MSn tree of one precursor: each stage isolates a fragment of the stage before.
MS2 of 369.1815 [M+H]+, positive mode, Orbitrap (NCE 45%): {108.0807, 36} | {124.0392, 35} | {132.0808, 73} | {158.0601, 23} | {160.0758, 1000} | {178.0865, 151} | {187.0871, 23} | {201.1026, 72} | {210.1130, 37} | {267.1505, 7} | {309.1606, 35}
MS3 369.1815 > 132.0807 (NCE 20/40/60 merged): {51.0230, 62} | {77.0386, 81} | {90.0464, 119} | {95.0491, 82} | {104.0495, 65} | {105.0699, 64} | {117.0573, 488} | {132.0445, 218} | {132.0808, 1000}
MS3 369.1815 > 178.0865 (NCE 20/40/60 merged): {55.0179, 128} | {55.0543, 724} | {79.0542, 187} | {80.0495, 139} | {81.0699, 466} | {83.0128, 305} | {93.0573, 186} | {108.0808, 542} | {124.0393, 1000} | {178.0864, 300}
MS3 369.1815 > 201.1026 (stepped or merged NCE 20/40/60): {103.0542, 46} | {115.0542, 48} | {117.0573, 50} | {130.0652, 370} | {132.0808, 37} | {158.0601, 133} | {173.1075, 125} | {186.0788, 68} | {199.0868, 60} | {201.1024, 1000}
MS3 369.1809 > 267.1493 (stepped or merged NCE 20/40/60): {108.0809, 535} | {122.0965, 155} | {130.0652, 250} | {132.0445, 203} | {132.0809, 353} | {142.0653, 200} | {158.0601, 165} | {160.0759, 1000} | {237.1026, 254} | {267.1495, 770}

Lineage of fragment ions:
C21H25N2O4+ -(C12H15NO4)-> C9H10N+
C21H25N2O4+ -(C11H13NO2)-> C10H12NO2+
C21H25N2O4+ -(C9H12O3)-> C12H13N2O+
C21H25N2O4+ -(C4H6O3)-> C17H19N2O+
{"formula": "C21H24N2O4", "class": "Organoheterocyclic compounds > Indolizidines", "name": "Mitraphylline", "smiles": "C12CN3CCC4(C(=O)Nc5ccccc54)C3CC1C(C(=O)OC)=COC2C"}
